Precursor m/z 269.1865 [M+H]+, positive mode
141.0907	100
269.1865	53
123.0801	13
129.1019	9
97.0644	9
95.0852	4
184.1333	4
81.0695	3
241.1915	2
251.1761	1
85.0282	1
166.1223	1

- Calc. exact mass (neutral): 268.1787
- Which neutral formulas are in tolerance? C7H24N8OS (-0.6 ppm), C14H24N2O3 (+2.0 ppm), C11H25FN2O4 (-2.3 ppm); 4 CHNOPSFCl formulas within 5 ppm
- Best-fit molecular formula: C14H24N2O3
- Fragment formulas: 141.0907 C8H13O2+; 129.1019 C6H13N2O+; 123.0801 C8H11O+; 97.0644 C6H9O+; 95.0852 C7H11+
- Neutral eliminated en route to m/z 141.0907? C6H12N2O
- Write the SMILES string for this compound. C1CCOC(CCC(=O)N2CCNC(=O)C2CC)C1
- Instrument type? Orbitrap ID-X
- CE: 20% (normalized)
